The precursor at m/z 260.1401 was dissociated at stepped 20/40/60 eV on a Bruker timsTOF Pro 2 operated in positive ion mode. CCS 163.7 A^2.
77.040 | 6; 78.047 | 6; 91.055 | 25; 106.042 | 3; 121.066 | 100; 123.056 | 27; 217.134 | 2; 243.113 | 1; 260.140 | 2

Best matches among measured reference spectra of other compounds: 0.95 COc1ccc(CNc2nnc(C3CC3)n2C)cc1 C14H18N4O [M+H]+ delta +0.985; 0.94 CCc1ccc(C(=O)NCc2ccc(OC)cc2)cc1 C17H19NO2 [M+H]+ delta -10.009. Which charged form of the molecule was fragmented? [M+H]+. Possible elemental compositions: C11H18FN3O3 (-1.5 ppm), C14H17N3O2 (+2.9 ppm), C13H22ClNO2 (-4.2 ppm), C7H14FN9O (+8.8 ppm); 12 CHNOPSFCl formulas within 10 ppm. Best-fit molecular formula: C14H17N3O2. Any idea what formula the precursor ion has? C14H18N3O2+. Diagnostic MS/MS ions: 91.055 = benzyl/tropylium; 77.040 = phenyl. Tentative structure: COc1cccc(CNC(=O)c2cc(C)n(C)n2)c1.
